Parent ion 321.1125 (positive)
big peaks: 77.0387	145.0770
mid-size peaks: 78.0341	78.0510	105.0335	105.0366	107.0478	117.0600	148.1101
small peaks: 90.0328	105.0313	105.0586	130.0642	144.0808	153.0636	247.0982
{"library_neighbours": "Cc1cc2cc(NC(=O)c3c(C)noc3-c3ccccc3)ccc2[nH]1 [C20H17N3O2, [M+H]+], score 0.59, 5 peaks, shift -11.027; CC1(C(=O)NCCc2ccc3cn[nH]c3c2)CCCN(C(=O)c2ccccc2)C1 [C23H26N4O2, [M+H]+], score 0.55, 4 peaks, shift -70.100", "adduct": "[M+Na]+", "formula": "C16H15FN4O", "precursor_ion": "C16H15FN4NaO+", "fragments": "247.0982 C15H11N4+; 78.0341 C5H4N+; 77.0387 C6H5+", "diagnostic_ions": "77.0387 = phenyl", "smiles": "Cc1[nH]ccc1C(=O)NCc1ccn(-c2ccc(F)cc2)n1", "instrument": "Bruker timsTOF Pro 2", "collision_energy": "60 eV", "ccs": "178.6"}
